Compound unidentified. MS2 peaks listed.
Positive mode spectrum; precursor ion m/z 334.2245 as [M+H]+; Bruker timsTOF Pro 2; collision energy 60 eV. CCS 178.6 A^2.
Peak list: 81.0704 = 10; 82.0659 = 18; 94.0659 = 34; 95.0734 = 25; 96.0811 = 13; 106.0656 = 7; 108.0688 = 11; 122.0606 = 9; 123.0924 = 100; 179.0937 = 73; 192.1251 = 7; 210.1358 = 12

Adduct [M+H]+ -> M = 334.2245 - 1.0073 = 333.2172 Da
Elemental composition C17H27N5O2 (+2.2 ppm, RDBE 7), picked from 13 formulas within 10 ppm.
Annotated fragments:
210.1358 C9H16N5O+, loss of C8H12O
179.0937 C8H11N4O+, loss of C9H17NO
122.0606 C7H8NO+, loss of C10H20N4O
108.0688 C6H8N2+, loss of C11H20N3O2
96.0811 C6H10N+, loss of C11H18N4O2
95.0734 C6H9N+, loss of C11H19N4O2
94.0659 C6H8N+, loss of C11H20N4O2
82.0659 C5H8N+, loss of C12H20N4O2
81.0704 C6H9+, loss of C11H19N5O2
The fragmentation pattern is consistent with CNC(=O)c1nc(C2CCN(C(=O)CC3CCCC3C)CC2)n[nH]1, formula C17H27N5O2.
